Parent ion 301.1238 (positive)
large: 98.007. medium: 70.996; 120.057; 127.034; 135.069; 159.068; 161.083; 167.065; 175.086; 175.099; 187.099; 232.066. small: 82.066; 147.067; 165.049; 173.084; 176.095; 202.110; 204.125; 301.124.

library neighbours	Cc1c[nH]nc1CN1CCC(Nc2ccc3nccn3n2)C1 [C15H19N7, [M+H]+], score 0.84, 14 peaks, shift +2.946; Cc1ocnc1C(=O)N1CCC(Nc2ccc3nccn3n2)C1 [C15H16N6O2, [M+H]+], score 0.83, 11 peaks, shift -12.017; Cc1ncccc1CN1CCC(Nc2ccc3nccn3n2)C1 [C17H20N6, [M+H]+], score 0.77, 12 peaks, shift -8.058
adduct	[M+H]+
formula	C14H16N6S
fragments	187.099 C10H11N4+; 175.099 C9H11N4+; 175.086 C8H9N5+; 167.065 C8H11N2S+; 161.083 C8H9N4+; 159.068 C8H7N4+; 120.057 C6H6N3+; 98.007 C4H4NS+
smiles	n1ccn2nc(NC3CCN(Cc4cscn4)C3)ccc12
instrument	Bruker timsTOF Pro 2
collision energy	40 eV
ccs	166.7
